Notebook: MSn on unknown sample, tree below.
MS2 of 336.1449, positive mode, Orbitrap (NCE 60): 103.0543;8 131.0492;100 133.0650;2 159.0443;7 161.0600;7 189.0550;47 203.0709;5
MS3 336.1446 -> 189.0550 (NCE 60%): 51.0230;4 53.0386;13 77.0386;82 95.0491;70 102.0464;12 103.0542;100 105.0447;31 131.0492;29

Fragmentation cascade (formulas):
C17H22NO6+ -(C6H13NO3)-> C11H9O3+
Q: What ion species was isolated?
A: [M+NH4]+
Q: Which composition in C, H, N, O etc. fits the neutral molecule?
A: C17H18O6
Q: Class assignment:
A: Phenylpropanoids and polyketides > Coumarins and derivatives
Q: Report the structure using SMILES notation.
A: O=C(C(C)C)C(OC(C)=O)c1c(OC)ccc2ccc(=O)oc12
Q: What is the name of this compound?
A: Hainanmurpanin
Q: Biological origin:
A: Murraya paniculata, Murraya exotica
